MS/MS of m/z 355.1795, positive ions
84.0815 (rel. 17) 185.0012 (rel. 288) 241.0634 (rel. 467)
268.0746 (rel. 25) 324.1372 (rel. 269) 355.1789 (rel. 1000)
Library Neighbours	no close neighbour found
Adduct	[M+H]+
Formula	C18H27ClN2O3
Precursor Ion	C18H28ClN2O3+
Fragments	324.1372 C17H23ClNO3+, 241.0634 C12H14ClO3+, 185.0012 C8H6ClO3+
Groups	amide, methoxy, secondary amine, benzene ring, piperidine, aryl chloride
Smiles	CNC1CCCN(C(=O)c2cc(Cl)c(OCC(C)C)c(OC)c2)C1
Name	1-[3-chloro-5-methoxy-4-(2-methylpropoxy)benzoyl]-N-methylpiperidin-3-amine
Instrument	Bruker timsTOF Pro 2
Collision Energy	20 eV
Ccs	194.8
